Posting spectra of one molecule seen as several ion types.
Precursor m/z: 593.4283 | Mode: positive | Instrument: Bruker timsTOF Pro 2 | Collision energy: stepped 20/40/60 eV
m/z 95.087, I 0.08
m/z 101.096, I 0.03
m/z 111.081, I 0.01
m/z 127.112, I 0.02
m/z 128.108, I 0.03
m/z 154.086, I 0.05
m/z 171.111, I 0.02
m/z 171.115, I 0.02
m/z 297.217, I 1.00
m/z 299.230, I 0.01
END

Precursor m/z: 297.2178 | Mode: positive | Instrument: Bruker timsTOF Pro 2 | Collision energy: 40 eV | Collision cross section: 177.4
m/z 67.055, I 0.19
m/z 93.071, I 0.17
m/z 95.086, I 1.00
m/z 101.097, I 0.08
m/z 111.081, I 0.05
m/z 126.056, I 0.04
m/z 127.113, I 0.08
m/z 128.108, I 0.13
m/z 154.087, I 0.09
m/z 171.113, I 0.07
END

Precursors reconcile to 296.2105 from 593.4283 as [2M+H]+, 296.2105 from 297.2178 as [M+H]+.
Q: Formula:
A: C16H28N2O3
Q: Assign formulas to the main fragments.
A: from the [2M+H]+ precursor, 297.217 C16H29N2O3+; 154.086 C8H12NO2+; 95.087 C7H11+
Q: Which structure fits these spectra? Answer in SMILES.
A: COC1(C)CC(NC(=O)N2CCC3(CCOC3)C2)C1(C)C
